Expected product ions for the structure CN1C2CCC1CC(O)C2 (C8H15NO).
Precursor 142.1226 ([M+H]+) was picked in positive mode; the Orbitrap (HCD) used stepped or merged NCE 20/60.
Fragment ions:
55.054 <3>; 57.057 <3>; 58.065 <7>; 67.054 <6>; 91.054 <4>; 93.069 <5>; 98.096 <10>; 142.122 <100>
